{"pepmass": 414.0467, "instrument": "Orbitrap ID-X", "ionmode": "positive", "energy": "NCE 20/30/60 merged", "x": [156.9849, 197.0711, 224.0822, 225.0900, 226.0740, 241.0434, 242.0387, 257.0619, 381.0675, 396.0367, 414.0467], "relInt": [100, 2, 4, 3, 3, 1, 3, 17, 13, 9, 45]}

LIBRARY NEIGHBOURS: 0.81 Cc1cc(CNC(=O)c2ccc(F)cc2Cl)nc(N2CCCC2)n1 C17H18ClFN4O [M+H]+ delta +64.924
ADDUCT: [M+H]+
FORMULA: C20H13ClFN3O2S
NEUTRAL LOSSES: H2O (water) to 396.0367
RDBE: 15
SMILES: CN1C(=O)c2cccnc2Sc2cc(NC(=O)c3c(F)cccc3Cl)ccc21
NAME: 2-chloro-6-fluoro-N-(6-methyl-5-oxo-5,6-dihydropyrido[2,3-b][1,5]benzothiazepin-9-yl)benzamide
